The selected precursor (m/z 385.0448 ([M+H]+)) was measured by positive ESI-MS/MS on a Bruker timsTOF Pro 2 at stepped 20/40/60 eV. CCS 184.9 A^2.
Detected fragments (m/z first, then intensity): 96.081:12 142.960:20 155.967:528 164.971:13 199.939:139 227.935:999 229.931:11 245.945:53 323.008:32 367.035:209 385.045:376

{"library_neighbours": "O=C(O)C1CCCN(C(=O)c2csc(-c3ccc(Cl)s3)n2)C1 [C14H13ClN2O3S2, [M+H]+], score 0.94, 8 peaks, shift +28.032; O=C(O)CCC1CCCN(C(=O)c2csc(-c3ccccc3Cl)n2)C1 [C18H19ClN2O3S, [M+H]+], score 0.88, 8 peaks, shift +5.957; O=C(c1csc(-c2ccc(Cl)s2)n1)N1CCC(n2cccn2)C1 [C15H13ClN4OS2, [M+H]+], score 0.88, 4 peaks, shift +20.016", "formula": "C16H17ClN2O3S2", "precursor_ion": "C16H18ClN2O3S2+", "neutral_losses": "H2O (water) to 367.035", "smiles": "O=C(O)CCC1CCCN(C(=O)c2csc(-c3ccc(Cl)s3)n2)C1"}
